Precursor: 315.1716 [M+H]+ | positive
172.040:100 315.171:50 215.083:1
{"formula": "C18H22N2O3", "smiles": "CC(C)CC1COCCN1C(=O)c1ccc(-c2cnco2)cc1", "instrument": "Bruker timsTOF Pro 2", "collision_energy": "20 eV", "ccs": "177.3"}
